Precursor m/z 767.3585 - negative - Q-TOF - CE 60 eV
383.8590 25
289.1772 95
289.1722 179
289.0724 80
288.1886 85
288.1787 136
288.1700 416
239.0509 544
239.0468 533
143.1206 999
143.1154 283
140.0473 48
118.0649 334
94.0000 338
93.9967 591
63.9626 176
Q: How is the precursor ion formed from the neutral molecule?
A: [2M-H]-
Q: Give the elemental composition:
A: C17H28N4O4S
Q: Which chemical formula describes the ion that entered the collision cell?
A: C34H55N8O8S2-
Q: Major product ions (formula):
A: 143.1206 C7H15N2O-, 140.0473 C5H6N3O2-, 118.0649 C8H8N-, 93.9967 CH4NO2S-, 63.9626 O2S-
Q: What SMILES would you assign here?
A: c1cc(CS(=O)(=O)NC)ccc1CNC(=O)N(C)CC(=O)NC(C)(C)C
